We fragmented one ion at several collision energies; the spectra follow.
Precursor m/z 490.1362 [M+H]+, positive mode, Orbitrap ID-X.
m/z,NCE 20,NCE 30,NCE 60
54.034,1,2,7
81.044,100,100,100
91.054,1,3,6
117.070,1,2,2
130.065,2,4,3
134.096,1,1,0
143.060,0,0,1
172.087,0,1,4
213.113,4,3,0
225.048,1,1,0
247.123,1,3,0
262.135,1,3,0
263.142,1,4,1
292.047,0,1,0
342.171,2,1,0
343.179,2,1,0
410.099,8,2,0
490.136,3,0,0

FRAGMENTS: 81.044 C4H5N2+
FORMULA: C25H23N5O2S2
CLASS: Organoheterocyclic compounds > Benzodiazepines > 1,4-benzodiazepines
SMILES: N#Cc1ccc2c(c1)CN(S(=O)(=O)c1cccs1)C(Cc1ccccc1)CN2Cc1cnc[nH]1
